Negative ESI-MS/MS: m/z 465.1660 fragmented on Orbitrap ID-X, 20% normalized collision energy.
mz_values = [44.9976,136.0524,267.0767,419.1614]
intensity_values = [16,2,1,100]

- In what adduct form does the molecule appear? [M+HCOO]-
- Enter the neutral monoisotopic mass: 420.1685
- Which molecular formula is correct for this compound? C24H24N2O5
- Identify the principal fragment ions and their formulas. 419.1614 C24H23N2O5-
- Annotated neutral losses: CH2O2 (formic acid from the adduct) to 419.1614
- Rings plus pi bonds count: 14
- Elucidated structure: COc1ccc(CC(=O)Nc2ccc3c(c2)CN(C(=O)c2ccco2)CC3)cc1OC
